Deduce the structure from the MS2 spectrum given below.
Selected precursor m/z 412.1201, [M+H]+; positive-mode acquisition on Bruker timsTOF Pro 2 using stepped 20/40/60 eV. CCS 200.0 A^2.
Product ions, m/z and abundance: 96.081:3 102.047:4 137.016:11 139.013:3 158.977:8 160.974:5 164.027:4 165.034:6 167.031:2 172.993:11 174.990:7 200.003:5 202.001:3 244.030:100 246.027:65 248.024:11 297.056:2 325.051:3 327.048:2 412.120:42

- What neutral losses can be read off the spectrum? C4H9NO (morpholine) to 325.051
- Suggest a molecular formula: C19H23Cl2N3O3
- Connectivity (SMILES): O=C(NC1CCN(C2CC2)C1=O)C(c1cc(Cl)cc(Cl)c1)N1CCOCC1
- Substance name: N-(1-cyclopropyl-2-oxopyrrolidin-3-yl)-2-(3,5-dichlorophenyl)-2-(morpholin-4-yl)acetamide
